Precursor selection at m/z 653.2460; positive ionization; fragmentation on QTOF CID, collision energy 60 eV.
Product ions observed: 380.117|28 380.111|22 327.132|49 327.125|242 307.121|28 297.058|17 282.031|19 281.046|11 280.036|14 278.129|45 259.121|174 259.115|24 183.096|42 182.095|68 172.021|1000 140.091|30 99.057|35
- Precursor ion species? [2M+H]+
- Formula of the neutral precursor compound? C14H16F2N4O3
- Write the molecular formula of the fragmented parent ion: C28H33F4N8O6+
- Best-matching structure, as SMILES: CN1C(=O)NC2CN(C(=O)c3ccc(OC(F)F)nc3)CCC21
